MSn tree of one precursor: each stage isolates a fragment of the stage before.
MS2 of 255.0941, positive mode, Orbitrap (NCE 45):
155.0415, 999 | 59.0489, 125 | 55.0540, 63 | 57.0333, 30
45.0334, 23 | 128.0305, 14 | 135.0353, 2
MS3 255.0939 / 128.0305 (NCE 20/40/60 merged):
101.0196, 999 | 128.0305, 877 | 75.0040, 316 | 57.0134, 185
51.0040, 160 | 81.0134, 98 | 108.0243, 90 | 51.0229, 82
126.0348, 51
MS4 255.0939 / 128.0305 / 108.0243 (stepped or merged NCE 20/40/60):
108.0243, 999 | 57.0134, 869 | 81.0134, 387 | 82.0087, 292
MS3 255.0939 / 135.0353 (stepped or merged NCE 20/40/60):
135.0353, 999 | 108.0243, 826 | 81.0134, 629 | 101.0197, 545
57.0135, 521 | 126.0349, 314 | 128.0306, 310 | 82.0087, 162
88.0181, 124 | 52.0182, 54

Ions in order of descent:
C12H13F2N2O2+, minus C5H9FO2 gives C7H4FN2+
Q: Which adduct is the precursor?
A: [M+H]+
Q: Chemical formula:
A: C12H12F2N2O2
Q: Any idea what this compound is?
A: 2-(5,6-difluoro-1H-1,3-benzodiazol-1-yl)-3-methylbutanoic acid
Q: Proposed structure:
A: CC(C)C(C(=O)O)n1cnc2cc(F)c(F)cc21
